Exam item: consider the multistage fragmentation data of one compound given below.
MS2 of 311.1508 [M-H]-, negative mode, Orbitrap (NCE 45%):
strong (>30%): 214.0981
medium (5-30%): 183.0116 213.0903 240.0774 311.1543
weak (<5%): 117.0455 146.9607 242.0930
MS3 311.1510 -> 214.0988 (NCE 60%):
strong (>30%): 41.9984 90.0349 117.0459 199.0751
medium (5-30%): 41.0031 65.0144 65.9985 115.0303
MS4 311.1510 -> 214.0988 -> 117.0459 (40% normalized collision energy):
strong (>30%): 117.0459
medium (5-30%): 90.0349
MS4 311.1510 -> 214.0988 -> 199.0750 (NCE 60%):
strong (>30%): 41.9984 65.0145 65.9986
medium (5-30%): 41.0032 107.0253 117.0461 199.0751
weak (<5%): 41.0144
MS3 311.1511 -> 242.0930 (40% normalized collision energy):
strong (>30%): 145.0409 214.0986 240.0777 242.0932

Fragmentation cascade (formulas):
C17H19N4O2- -(C5H7NO)-> C12H12N3O- -(C5H7NO)-> C7H5N2-
C17H19N4O2- -(C5H7NO)-> C12H12N3O- -(CH3)-> C11H9N3O-
C17H19N4O2- -(C4H7N)-> C13H12N3O2-
What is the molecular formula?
C17H20N4O2
Give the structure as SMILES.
CCc1cc(=O)nc(-c2cccc(NC(=O)C3CCCN3)c2)[nH]1
